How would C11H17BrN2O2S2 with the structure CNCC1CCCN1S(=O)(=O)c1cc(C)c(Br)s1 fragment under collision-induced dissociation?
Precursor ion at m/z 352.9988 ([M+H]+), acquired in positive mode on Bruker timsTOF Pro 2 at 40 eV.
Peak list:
above 30% of base peak: 174.922, 190.916, 238.884. 5-30%: 84.081, 96.004, 98.098, 130.949, 162.922. below 5%: 82.066, 83.075, 96.083, 267.911.
